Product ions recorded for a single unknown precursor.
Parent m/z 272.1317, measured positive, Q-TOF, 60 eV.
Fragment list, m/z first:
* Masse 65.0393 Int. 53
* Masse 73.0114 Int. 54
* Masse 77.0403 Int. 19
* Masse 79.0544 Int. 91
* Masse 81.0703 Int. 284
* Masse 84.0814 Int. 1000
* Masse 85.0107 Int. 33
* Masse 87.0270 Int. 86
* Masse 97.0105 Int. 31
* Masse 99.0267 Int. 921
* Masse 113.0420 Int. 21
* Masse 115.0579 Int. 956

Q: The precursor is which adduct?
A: [M+H]+
Q: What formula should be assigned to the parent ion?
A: C13H22NO3S+
Q: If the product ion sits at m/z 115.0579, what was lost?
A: C7H11NO3
Q: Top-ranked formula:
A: C13H21NO3S
Q: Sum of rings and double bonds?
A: 4
Q: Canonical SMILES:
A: O=C(O)C1CCCCN1C(=O)CC1CCSCC1
